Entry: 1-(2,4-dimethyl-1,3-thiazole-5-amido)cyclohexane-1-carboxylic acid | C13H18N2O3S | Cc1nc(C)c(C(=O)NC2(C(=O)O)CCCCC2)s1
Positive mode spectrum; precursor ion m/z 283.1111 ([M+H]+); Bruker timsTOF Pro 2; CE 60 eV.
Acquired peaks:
70.996 | 210 / 73.011 | 278 / 81.071 | 134 / 98.097 | 155 / 112.022 | 183 / 114.038 | 1000 / 140.017 | 351 / 157.044 | 142
CCS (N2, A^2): 167.1
